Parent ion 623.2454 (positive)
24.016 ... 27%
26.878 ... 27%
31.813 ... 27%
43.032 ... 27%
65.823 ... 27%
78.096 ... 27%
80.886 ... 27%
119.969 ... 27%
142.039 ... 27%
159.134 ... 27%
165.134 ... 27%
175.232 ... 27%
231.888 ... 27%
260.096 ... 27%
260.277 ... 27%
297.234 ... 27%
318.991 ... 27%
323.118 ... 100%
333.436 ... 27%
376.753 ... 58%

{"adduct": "[2M+Na]+", "neutral_mass": "300.1274", "formula": "C17H17FN2O2", "smiles": "COc1ccc(CN2CCNC(=O)c3ccccc32)cc1F", "instrument": "Bruker timsTOF Pro 2", "collision_energy": "20 eV", "ccs": "286.7"}
